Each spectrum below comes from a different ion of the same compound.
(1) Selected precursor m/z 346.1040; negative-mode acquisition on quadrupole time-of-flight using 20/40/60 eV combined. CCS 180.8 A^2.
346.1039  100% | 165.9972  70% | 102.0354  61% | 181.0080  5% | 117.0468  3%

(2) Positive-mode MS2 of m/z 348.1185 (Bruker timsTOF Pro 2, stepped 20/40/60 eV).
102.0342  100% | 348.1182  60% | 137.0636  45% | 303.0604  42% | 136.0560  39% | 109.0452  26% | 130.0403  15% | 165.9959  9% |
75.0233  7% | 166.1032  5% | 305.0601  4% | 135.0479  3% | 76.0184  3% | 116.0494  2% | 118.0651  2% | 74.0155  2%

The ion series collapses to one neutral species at 347.1113 from 346.1040 as [M-H]-; 347.1112 from 348.1185 as [M+H]+.
Formula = C17H18FN3O2S
Fragments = from the [M-H]- precursor, 181.0080 C7H5N2O2S-; 165.9972 C7H4NO2S-; 102.0354 C7H4N-
Smiles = CN(C)C(CNS(=O)(=O)c1cccc(C#N)c1)c1cccc(F)c1
